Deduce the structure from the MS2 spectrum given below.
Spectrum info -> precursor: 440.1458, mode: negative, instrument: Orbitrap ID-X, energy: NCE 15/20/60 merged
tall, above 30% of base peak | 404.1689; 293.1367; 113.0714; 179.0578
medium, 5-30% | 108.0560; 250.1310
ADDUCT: [M+Cl]-
FORMULA: C17H23N7O5
CLASS: Carboxylic acids and derivatives / Amino acids, peptides, and analogues
GROUPS: amide, imide, urea, pyrrolidine, imidazole
NAME: Taltirelin
SMILES: CN1C(=O)CC(C(=O)NC(Cc2cnc[nH]2)C(=O)N2CCCC2C(N)=O)NC1=O
